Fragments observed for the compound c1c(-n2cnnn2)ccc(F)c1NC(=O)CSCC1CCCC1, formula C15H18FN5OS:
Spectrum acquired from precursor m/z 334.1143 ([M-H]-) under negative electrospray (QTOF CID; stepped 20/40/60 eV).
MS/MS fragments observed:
m/z | 108.0256 | 122.0288 | 149.0395 | 150.0473 | 170.0356 | 171.0435 | 176.0268 | 178.0535 | 190.0423 | 192.0578 | 223.0226 | 306.1092 | 334.1155
Intensity | 8 | 17 | 40 | 100 | 5 | 11 | 53 | 9 | 7 | 5 | 6 | 37 | 40
